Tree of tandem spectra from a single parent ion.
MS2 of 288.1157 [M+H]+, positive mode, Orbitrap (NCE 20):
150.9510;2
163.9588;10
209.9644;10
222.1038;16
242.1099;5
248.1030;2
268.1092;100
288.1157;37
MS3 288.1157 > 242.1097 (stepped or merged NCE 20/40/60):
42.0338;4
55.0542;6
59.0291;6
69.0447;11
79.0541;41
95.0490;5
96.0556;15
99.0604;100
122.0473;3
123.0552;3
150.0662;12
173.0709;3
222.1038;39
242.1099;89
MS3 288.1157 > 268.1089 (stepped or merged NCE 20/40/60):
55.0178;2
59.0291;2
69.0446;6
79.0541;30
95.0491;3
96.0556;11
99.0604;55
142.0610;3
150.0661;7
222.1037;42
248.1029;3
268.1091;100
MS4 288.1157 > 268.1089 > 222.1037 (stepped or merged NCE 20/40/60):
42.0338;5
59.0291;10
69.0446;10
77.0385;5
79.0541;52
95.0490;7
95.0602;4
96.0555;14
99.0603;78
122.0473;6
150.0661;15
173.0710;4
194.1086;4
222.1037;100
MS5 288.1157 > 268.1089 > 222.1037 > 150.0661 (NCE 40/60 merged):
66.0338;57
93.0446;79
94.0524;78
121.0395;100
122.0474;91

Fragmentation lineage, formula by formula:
C12H16F2N3O3+ -(CH2O2)-> C11H14F2N3O+
C12H16F2N3O3+ -(FH)-> C12H15FN3O3+ -(CH2O2)-> C11H13FN3O+ -(C4H5F)-> C7H8N3O+
Formula	C12H15F2N3O3
Smiles	N(C(=O)C1CCC(F)(F)CC1)c1cnn(CC(=O)O)c1
